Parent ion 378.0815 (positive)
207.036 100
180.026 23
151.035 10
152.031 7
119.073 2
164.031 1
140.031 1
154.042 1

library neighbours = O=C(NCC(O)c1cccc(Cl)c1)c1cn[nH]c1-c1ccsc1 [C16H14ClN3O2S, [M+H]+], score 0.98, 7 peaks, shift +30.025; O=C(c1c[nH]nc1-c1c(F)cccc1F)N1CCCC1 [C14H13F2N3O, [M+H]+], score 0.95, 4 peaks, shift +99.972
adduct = [M+H]+
formula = C18H14ClF2N3O2
fragments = 207.036 C10H5F2N2O+
rdbe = 12
smiles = O=C(NCC(O)c1cccc(Cl)c1)c1cn[nH]c1-c1c(F)cccc1F
instrument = Orbitrap ID-X
collision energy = NCE 60
